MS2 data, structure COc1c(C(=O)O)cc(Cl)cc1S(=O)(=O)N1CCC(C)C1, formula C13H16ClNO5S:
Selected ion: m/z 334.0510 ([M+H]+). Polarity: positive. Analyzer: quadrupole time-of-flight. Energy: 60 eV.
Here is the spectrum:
**moderate (5-30%)** 154.9902 [C7H4ClO2+],153.9820,152.9746 [C7H2ClO2+],138.9953 [C7H4ClO+],129.0108 [C6H6ClO+],128.9565,119.0143 [C7H3O2+],113.9868,98.0972,97.9922,91.0181,77.0389 [C6H5+]
**major (30-100%)** 125.9873,111.0005 [C6H4Cl+],99.0000,84.0814 [C5H10N+]
Collision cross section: 168.3
